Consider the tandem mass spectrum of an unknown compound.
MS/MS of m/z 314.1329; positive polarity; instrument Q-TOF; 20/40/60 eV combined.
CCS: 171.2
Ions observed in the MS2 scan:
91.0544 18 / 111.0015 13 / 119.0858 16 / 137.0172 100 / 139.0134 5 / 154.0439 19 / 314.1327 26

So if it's [M+H]+, the molecule itself is 314.1329 - 1.0073 = 313.1256 Da.
Searched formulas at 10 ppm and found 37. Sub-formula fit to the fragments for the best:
C14H20FN3O2S -1.3 ppm, 97%
C17H19N3OS +2.4 ppm, 97%
C16H21ClFNO2 +3.6 ppm, 78%
C10H16FN9S +7.3 ppm, 97%
C14H23N3OS2 -8.4 ppm, 97%
Coverage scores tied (C17H19N3OS, C10H16FN9S); formula set to C17H19N3OS (+2.4 ppm, RDBE 10).
Peak-by-peak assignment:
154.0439 C6H8N3S+, loss of C11H12O
137.0172 C6H5N2S+, loss of C11H15NO
119.0858 C9H11+, loss of C8H9N3OS
Suggested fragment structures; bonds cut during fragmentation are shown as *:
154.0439 *NCc1cn2ccsc2n1
137.0172 *Cc1cn2ccsc2n1
119.0858 *C(C)(C)c1ccccc1
Note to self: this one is CC(C)(CC(=O)NCc1cn2ccsc2n1)c1ccccc1, C17H19N3OS.
